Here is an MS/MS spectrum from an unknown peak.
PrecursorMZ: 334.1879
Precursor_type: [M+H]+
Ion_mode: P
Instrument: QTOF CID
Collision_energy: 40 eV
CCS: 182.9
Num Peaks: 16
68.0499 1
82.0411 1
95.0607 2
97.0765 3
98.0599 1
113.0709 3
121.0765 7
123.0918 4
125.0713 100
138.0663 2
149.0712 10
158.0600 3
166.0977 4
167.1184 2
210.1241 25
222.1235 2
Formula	C16H23N5O3
Groups	amide; methoxy; pyrazole
Smiles	COc1nn(C)cc1CNC(=O)c1c2c(nn1C)C(C)OC(C)C2
